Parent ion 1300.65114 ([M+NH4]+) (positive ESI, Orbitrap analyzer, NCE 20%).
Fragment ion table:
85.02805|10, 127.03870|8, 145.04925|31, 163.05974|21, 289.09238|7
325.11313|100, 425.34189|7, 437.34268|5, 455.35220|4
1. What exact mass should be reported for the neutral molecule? 1282.6194
2. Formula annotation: C60H98O29
3. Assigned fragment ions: 325.11313 C12H21O10+; 163.05974 C6H11O5+; 145.04925 C6H9O4+; 127.03870 C6H7O3+; 85.02805 C4H5O2+
4. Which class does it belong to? Lipids and lipid-like molecules > Prenol lipids > Terpene glycosides
5. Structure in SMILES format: CC1(C)CC2C3=CCC4C5(C)CCC(OC6OC(CO)C(O)C(OC7OC(CO)C(O)C(OC8OC(CO)C(O)C(OC9OC(COC%10OC(CO)C(O)C(O)C%10O)C(O)C(O)C9O)C8O)C7O)C6O)C(C)(C)C5CCC4(C)C3(C)CCC2(C(=O)O)CC1O
